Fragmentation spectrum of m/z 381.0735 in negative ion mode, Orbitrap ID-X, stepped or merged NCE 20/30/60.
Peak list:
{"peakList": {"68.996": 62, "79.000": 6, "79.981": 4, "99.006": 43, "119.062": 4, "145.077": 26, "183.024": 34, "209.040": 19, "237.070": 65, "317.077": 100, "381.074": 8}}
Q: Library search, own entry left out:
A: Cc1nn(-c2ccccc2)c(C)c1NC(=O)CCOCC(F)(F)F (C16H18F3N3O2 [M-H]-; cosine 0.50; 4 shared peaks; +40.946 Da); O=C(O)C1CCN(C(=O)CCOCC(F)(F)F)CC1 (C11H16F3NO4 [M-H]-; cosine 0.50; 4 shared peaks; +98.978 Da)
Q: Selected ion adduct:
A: [M-H]-
Q: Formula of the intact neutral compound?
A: C14H17F3N2O5S
Q: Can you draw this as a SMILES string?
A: NS(=O)(=O)c1ccc(N2CCCC(OCC(F)(F)F)C2)c(C(=O)O)c1
Q: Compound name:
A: 5-sulfamoyl-2-[3-(2,2,2-trifluoroethoxy)piperidin-1-yl]benzoic acid
